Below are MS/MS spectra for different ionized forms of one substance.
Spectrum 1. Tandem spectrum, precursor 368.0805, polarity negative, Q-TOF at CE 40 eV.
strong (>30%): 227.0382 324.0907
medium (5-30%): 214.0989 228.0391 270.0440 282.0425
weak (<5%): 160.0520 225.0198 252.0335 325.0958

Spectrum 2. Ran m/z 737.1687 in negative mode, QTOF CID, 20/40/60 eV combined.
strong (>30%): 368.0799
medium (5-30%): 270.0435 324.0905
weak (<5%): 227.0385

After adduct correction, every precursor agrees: 369.0878 from 368.0805 as [M-H]-; 369.0880 from 737.1687 as [2M-H]-.
Formula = C19H16ClN3O3
Fragments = from the [2M-H]- precursor, 368.0799 C19H15ClN3O3-, 324.0905 C18H15ClN3O-, 270.0435 C14H9ClN3O-, 227.0385 C13H8ClN2-
Smiles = O=C(O)C1CCN(C(=O)c2ccc3ncn(-c4ccc(Cl)cc4)c3c2)C1
Name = 1-[1-(4-chlorophenyl)-1H-1,3-benzodiazole-6-carbonyl]pyrrolidine-3-carboxylic acid
